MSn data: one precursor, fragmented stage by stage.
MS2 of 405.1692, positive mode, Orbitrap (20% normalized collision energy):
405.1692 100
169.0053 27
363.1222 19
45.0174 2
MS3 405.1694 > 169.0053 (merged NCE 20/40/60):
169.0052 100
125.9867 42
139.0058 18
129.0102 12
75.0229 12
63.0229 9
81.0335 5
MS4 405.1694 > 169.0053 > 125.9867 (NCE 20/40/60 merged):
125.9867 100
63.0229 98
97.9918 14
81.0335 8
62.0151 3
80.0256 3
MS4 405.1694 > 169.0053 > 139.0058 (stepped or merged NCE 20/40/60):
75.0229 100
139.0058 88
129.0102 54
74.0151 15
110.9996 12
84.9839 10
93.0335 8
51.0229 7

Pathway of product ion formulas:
C20H26ClN4O3+ -(C12H20N4O)-> C8H6ClO2+ -(C2H3O)-> C6H3ClO+
1. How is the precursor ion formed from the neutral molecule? [M+H]+
2. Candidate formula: C20H25ClN4O3
3. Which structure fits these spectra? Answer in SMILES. CCCOc1cc(N2CCN(C(=O)c3cc(Cl)ccc3OC)CC2)nc(C)n1
